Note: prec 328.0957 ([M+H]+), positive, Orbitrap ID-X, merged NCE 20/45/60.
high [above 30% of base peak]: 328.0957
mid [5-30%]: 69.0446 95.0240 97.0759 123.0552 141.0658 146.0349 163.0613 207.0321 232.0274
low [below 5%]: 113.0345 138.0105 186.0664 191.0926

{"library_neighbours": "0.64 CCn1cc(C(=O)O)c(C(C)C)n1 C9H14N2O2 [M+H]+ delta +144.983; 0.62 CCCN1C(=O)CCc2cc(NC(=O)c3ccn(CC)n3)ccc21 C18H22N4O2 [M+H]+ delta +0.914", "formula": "C16H14ClN5O", "precursor_ion": "C16H15ClN5O+", "smiles": "CCn1ccc(C(=O)Nc2cnc(-c3cccc(Cl)c3)nc2)n1", "name": "N-[2-(3-chlorophenyl)pyrimidin-5-yl]-1-ethyl-1H-pyrazole-3-carboxamide"}
